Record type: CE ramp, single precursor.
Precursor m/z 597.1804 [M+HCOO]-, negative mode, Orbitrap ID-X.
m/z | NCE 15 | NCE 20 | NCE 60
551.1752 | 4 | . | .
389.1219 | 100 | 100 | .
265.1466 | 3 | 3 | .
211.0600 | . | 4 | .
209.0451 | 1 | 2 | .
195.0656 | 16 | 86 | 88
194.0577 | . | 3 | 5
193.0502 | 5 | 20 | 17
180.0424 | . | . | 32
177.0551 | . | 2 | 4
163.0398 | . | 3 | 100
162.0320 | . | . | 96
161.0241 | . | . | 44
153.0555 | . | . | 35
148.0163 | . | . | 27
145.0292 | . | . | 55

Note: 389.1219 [C20H21O8-] is the top peak at low CE, replaced by 163.0398 [C9H7O3-] once the energy is high.
Fragments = 389.1219 C20H21O8-; 195.0656 C10H11O4-; 193.0502 C10H9O4-; 180.0424 C9H8O4-; 163.0398 C9H7O3-; 162.0320 C9H6O3-; 161.0241 C9H5O3-; 153.0555 C8H9O3-
Formula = C26H32O13
Class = Lignans, neolignans and related compounds / Lignan glycosides
Smiles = COc1cc(C2OCC3(O)C(c4ccc(OC5OC(CO)C(O)C(O)C5O)c(OC)c4)OCC23O)ccc1O
Name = Prinsepiol-4-O-Beta-D-Glucopyranoside
Main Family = Caprifoliaceae
